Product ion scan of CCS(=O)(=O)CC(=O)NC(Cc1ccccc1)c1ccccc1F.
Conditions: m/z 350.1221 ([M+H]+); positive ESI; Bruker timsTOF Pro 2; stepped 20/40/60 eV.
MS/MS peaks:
peaks = [(199.092,1000),(179.085,432),(178.079,301),(184.068,270),(121.046,218),(103.055,203),(183.062,159),(101.039,155)]
